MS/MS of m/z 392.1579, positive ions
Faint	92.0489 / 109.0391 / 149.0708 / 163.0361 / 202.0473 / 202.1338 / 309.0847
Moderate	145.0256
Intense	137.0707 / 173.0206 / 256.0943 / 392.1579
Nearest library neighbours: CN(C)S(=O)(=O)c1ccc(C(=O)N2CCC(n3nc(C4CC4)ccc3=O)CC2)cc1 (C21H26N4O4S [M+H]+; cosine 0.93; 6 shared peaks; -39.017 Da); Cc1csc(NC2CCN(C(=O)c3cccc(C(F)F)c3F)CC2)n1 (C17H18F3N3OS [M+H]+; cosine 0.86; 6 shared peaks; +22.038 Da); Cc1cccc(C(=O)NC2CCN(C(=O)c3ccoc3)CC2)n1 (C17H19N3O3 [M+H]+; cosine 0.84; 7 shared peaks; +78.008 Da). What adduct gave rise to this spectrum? [M+H]+. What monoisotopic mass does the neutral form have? 391.1508. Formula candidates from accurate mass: C18H17N9O2 (+0.3 ppm), C20H20F3N3O2 (-0.4 ppm), C14H22FN5O7 (+0.8 ppm); 55 CHNOPSFCl formulas within 5 ppm. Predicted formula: C20H20F3N3O2. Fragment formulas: 256.0943 C13H13F3NO+; 202.1338 C12H16N3+; 173.0206 C8H4F3O+; 145.0256 C7H4F3+; 137.0707 C7H9N2O+. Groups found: amide, benzene ring, piperidine, trifluoromethyl. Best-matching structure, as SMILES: O=C(c1cccc(C(F)(F)F)c1)N1CCC(n2nc(C3CC3)ccc2=O)CC1. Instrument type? Orbitrap ID-X. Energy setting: stepped or merged NCE 20/30/60.
